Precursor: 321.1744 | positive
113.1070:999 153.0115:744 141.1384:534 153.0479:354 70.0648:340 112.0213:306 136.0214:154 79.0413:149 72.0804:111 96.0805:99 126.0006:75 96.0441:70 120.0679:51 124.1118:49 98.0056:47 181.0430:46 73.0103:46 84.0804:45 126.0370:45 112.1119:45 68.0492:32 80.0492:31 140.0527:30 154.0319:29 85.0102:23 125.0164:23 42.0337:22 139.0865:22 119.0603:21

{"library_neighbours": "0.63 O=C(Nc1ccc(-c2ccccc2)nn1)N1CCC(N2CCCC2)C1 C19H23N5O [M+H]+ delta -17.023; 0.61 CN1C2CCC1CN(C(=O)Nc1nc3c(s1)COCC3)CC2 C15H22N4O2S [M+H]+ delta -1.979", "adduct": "[M+H]+", "candidate_formulas": "C16H24N4OS (+0.1 ppm), C17H30Cl2O (-0.8 ppm), C15H26ClFN2O2 (+1.4 ppm), C13H22F2N4O3 (+3.5 ppm), C11H24F4N4S (+4.2 ppm); 14 CHNOPSFCl formulas within 5 ppm", "formula": "C16H24N4OS", "fragments": "153.0479 C7H9N2S+, 153.0115 C6H5N2OS+, 141.1384 C8H17N2+, 113.1070 C6H13N2+, 70.0648 C4H8N+", "smiles": "Cc1nsc(NC2CC2)c1C(=O)N1CCC(N2CCCC2)C1", "instrument": "Orbitrap ID-X", "collision_energy": "NCE 60"}
